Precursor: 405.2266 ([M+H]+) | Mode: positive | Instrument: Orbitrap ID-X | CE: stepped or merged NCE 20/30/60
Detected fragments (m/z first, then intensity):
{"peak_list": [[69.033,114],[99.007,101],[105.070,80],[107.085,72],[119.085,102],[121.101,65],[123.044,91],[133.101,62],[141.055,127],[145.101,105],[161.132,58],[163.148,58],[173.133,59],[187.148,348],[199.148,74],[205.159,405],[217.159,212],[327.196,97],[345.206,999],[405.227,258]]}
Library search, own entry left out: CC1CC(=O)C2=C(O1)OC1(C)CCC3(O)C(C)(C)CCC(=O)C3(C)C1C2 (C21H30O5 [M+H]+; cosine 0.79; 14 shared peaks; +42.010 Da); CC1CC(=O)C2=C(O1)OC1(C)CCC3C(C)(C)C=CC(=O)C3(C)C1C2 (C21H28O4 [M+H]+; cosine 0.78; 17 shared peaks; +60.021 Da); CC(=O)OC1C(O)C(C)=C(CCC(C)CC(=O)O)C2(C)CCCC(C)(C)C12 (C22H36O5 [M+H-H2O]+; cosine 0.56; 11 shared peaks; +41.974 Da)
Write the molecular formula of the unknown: C23H32O6
What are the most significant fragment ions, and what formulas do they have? 345.206 C21H29O4+, 217.159 C15H21O+, 205.159 C14H21O+, 187.148 C14H19+, 141.055 C7H9O3+
Best-matching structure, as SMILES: C12=C(OC(C)CC1=O)OC1(C)CCC3C(C)(C)C(OC(C)=O)CC(=O)C3(C)C1C2
